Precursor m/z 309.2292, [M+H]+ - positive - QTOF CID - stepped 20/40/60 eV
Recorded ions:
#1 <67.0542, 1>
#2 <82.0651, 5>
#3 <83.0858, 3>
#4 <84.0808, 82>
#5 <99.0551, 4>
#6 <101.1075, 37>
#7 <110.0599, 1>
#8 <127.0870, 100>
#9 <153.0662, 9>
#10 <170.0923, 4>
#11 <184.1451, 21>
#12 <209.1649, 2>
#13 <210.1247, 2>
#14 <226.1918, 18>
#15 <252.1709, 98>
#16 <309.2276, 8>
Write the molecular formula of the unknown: C16H28N4O2
What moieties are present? urea, piperidine
Proposed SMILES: C=CCNC(=O)NC1CCN(C(=O)NC2CCCCC2)CC1
